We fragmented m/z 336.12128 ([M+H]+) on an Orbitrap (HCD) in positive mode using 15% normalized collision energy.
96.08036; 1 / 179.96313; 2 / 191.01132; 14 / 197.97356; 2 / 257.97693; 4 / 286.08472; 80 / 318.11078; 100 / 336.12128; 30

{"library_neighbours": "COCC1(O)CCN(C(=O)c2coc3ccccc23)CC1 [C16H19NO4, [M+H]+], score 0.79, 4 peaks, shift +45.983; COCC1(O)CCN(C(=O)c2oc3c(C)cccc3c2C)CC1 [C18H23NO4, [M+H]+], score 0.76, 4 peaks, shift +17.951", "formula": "C15H17F4NO3", "fragments": "318.11078 C15H16F4NO2+; 286.08472 C14H12F4NO+; 191.01132 C8H3F4O+", "groups": "amide; alcohol; methoxy; benzene ring; piperidine; trifluoromethyl; aryl fluoride", "smiles": "COCC1(O)CCN(C(=O)c2cc(C(F)(F)F)ccc2F)CC1"}
